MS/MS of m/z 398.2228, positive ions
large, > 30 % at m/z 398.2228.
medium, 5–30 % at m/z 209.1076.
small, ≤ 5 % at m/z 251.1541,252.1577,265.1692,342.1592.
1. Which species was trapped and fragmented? [M+H]+
2. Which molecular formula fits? C26H27N3O
3. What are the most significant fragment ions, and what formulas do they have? 209.1076 C14H13N2+
4. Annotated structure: CC1(C)CCN(CCOc2ccc3[nH]ccc3c2)c2ccc(-c3cccnc3)cc21
5. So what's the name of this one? STAT5-IN-2
6. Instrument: Orbitrap ID-X
7. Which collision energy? NCE 20
